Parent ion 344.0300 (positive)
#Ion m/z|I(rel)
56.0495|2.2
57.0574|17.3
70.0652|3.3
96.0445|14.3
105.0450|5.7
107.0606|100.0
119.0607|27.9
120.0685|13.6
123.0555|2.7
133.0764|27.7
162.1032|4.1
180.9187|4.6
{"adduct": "[M+H]+", "formula": "C13H14ClN3O2S2", "groups": "sulfonamide; pyridine; thiophene; aryl chloride", "name": "5-chloro-N-methyl-N-[1-(pyridin-2-yl)azetidin-3-yl]thiophene-2-sulfonamide", "smiles": "CN(C1CN(c2ccccn2)C1)S(=O)(=O)c1ccc(Cl)s1", "instrument": "Orbitrap ID-X", "collision_energy": "NCE 45%"}
